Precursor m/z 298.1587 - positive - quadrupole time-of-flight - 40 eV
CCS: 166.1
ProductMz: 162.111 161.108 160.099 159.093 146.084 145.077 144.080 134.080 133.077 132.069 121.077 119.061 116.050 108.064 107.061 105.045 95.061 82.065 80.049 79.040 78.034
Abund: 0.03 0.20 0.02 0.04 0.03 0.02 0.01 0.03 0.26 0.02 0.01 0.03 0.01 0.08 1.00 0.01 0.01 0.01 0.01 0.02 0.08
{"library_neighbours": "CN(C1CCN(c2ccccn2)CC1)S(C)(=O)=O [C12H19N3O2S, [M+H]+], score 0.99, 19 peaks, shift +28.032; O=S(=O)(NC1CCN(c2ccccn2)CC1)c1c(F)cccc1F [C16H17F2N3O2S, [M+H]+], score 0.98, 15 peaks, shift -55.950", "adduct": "[M+H]+", "candidate_formulas": "C14H23N3O2S (+1.1 ppm), C22H19N (-1.1 ppm), C13H25ClFNO3 (+2.4 ppm), C11H24FN3O3S (-2.8 ppm), C14H20FN3O3 (+8.6 ppm); 21 CHNOPSFCl formulas within 10 ppm", "formula": "C14H23N3O2S", "precursor_ion": "C14H24N3O2S+", "fragments": "161.108 C10H13N2+; 159.093 C10H11N2+; 146.084 C9H10N2+; 133.077 C8H9N2+; 107.061 C6H7N2+; 78.034 C5H4N+", "groups": "sulfonamide; pyridine; piperidine", "smiles": "CCCCS(=O)(=O)NC1CCN(c2ccccn2)CC1"}
